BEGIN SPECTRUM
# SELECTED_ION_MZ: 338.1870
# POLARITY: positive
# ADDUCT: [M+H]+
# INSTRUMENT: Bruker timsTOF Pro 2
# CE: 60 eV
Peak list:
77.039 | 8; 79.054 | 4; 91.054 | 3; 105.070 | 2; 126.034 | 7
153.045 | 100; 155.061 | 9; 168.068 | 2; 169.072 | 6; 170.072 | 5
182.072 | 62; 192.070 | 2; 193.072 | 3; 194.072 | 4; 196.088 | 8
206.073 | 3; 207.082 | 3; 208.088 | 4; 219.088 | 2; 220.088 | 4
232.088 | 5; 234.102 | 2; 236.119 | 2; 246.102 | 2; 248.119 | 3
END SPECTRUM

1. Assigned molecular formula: C20H23N3O2
2. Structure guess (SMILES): CCOC1CC(O)C12CCN(c1cc(C#N)c3ccccc3n1)CC2
